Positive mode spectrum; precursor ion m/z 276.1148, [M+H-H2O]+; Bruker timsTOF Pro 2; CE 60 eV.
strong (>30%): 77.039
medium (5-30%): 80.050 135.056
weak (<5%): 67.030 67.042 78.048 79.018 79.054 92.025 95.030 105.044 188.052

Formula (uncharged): C17H15N3O2. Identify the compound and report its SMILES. Cc1cccc(CNC(=O)c2nc3ccccc3c(=O)[nH]2)c1. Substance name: N-[(3-methylphenyl)methyl]-4-oxo-3,4-dihydroquinazoline-2-carboxamide.
